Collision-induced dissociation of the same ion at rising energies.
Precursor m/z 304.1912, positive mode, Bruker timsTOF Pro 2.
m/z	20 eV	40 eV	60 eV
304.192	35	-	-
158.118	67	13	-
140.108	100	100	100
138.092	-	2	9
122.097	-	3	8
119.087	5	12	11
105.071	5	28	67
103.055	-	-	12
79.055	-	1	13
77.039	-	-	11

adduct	[M+H]+
fragments	158.118 C8H16NO2+, 140.108 C8H14NO+, 119.087 C9H11+, 105.071 C8H9+, 103.055 C8H7+, 79.055 C6H7+, 77.039 C6H5+
formula	C18H25NO3
smiles	c1cc(C)ccc1CCC(=O)N1CCCCC1CCC(=O)O
